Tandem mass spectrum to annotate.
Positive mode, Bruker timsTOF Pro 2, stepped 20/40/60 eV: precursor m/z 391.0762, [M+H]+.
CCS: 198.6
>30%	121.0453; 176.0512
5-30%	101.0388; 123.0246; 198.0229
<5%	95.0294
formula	C18H15FN2O5S
smiles	Cc1ccc(S(N)(=O)=O)cc1C(=O)OCc1ncc(-c2ccc(F)cc2)o1
